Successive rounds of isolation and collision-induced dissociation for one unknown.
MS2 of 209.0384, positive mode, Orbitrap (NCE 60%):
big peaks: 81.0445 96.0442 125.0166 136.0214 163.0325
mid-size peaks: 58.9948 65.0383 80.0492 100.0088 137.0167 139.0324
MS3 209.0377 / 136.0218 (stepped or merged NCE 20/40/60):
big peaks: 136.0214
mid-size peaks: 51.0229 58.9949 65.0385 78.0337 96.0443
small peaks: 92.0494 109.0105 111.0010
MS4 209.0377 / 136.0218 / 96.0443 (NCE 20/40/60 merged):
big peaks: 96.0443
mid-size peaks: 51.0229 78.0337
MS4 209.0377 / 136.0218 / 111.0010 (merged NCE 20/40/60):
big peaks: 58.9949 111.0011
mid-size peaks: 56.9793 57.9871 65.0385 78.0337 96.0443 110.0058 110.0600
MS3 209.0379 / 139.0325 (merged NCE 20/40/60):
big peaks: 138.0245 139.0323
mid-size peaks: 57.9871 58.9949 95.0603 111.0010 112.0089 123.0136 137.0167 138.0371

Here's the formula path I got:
C9H9N2O2S+, minus C3H2O2 gives C6H7N2S+
Which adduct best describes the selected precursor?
[M+H]+
Formula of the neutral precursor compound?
C9H8N2O2S
Deduced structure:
O=C(O)c1c(C2CC2)nc2sccn12
Common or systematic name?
6-cyclopropylimidazo[2,1-b][1,3]thiazole-5-carboxylic acid
